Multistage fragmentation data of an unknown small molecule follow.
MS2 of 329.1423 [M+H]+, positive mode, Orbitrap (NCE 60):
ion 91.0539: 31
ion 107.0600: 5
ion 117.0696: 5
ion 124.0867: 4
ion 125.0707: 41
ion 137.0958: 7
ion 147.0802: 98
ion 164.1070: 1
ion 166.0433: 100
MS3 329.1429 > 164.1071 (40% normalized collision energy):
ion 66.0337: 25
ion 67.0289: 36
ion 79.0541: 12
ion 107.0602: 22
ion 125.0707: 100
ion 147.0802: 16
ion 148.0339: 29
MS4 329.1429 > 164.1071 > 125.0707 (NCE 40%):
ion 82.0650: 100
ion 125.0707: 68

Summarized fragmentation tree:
C17H21N4OS+ -(C7H7N3S)-> C10H14NO+
Formula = C17H20N4OS
Smiles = c1(C(=O)NC(=S)Nc2nc(C)cc(C)n2)ccc(C(C)C)cc1
